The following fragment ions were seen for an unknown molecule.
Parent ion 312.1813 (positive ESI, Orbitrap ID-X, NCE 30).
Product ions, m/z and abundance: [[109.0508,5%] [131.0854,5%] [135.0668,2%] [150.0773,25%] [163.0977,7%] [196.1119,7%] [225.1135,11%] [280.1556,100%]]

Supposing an [M+H]+ ion, M works out to 312.1813 - 1.0073 = 311.1740 Da.
9 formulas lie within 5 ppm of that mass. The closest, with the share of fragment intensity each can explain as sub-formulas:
C9H25N7O3S +0.2 ppm, 73%
C13H26FNO6 -1.3 ppm, 69%
C17H21N5O -1.9 ppm, 100%
C14H30FNOS2 -4.1 ppm, 69%
In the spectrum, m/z 131.0854 is attributed to C10H11+ from C17H21N5O, which C9H25N7O3S cannot reproduce.
Top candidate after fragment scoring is C17H21N5O at -1.9 ppm with RDBE 10.
Fragments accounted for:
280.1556 C16H18N5+, loss of methanol (CH4O)
150.0773 C6H8N5+, loss of C11H14O
131.0854 C10H11+, loss of C7H11N5O
Structure: n1cnc2nc(C)cc(NCC(CC)(OC)c3ccccc3)n12 (C17H21N5O).
